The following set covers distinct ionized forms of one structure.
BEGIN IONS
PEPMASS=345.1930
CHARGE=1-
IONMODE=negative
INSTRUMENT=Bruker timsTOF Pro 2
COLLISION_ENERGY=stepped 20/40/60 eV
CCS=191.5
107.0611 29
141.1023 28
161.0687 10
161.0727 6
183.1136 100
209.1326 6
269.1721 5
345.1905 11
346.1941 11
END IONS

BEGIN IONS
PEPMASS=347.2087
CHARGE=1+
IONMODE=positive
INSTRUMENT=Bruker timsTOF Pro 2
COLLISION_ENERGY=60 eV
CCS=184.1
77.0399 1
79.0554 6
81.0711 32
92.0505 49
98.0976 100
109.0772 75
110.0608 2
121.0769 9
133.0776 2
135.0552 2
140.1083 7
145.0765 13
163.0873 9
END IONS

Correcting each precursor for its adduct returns 346.2003 from 345.1930 as [M-H]-, 346.2014 from 347.2087 as [M+H]+.
Formula	C18H26N4O3
Fragments	from the [M+H]+ precursor, 145.0765 C9H9N2+; 109.0772 C6H9N2+; 98.0976 C6H12N+; 92.0505 C6H6N+; 81.0711 C6H9+
Smiles	CC(=O)NC(C(=O)NCCC(=O)Nc1cccc(C)n1)C1CCCC1
